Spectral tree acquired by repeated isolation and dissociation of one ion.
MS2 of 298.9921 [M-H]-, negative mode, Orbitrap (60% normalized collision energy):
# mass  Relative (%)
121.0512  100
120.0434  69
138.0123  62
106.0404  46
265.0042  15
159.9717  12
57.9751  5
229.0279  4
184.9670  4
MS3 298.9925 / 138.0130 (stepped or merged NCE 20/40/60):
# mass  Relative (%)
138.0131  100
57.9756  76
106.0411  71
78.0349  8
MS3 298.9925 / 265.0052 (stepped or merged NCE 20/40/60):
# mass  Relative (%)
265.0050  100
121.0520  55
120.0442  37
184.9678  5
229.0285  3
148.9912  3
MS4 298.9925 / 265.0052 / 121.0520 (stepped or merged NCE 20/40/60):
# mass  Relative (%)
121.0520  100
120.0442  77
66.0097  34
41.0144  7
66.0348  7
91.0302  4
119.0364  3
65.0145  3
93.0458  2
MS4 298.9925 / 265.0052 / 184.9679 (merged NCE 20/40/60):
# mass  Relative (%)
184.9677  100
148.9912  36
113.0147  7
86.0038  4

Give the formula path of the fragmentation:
C11H9Cl2N4S-, minus C6H5Cl2N gives C5H4N3S-
C11H9Cl2N4S-, minus H2S gives C11H7Cl2N4-, minus C6H2Cl2 gives C5H5N4-
C11H9Cl2N4S-, minus H2S gives C11H7Cl2N4-, minus C4H4N2 gives C7H3Cl2N2-
1. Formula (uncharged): C11H10Cl2N4S
2. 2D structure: Cc1cc2n(n1)SC(Nc1cc(Cl)ccc1Cl)N2
